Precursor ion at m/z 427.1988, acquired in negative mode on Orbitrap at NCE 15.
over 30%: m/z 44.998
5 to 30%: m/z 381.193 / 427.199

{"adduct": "[M+HCOO]-", "formula": "C21H26N4O3", "fragments": "381.193 C21H25N4O3-", "smiles": "NC(=O)NCC1CCCN(C(=O)NCc2ccccc2Oc2ccccc2)C1"}
